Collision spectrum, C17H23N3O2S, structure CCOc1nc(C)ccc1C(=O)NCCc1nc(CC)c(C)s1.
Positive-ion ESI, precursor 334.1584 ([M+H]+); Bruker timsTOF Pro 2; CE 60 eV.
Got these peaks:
80.0499(183) "C5H6N+", 92.0498(77) "C6H6N+", 101.0423(24), 108.0448(361) "C6H6NO+", 118.0657(25) "C8H8N+", 120.0450(54) "C7H6NO+", 136.0397(999) "C7H6NO2+", 138.0462(125)
139.0456(344) "C7H9NS+", 154.0689(504) "C8H12NS+", 164.0711(35) "C9H10NO2+"
CCS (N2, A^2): 181.6
